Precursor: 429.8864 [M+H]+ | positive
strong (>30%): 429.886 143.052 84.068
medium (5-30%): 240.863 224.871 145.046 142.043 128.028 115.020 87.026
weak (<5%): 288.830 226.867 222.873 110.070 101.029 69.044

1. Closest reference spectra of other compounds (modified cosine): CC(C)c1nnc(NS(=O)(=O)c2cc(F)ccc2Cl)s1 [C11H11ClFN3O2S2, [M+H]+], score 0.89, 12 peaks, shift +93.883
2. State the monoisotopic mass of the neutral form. 428.8775
3. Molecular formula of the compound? C11H10BrCl2N3O2S2
4. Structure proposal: CC(C)c1nnc(NS(=O)(=O)c2cc(Br)c(Cl)cc2Cl)s1
5. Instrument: Bruker timsTOF Pro 2
6. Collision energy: stepped 20/40/60 eV
7. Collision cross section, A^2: 182.0
